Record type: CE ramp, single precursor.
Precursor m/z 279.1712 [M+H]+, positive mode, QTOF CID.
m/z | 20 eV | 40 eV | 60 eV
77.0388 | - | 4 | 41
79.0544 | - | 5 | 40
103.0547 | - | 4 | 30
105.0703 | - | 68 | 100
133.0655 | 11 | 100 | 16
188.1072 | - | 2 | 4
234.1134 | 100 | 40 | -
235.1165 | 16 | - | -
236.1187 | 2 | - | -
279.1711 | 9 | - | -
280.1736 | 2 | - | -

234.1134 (C13H16NO3+) is most intense at low collision energy but is overtaken by 105.0703 (C8H9+) at high collision energy.
- Which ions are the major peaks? 234.1134 C13H16NO3+, 133.0655 C9H9O+, 105.0703 C8H9+, 103.0547 C8H7+, 77.0388 C6H5+
- Which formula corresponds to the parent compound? C15H22N2O3
- Predicted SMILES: Cc1ccc(C)c(C(=O)N(CCN(C)C)CC(=O)O)c1
